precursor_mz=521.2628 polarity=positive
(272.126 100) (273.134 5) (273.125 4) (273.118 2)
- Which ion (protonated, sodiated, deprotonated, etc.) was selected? [2M+Na]+
- exact_mass_neutral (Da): 249.1365
- Candidate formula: C14H19NO3
- Assigned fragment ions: 272.126 C14H19NNaO3+
- Instrument: Bruker timsTOF Pro 2
- Energy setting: 40 eV
- Collision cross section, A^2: 224.6
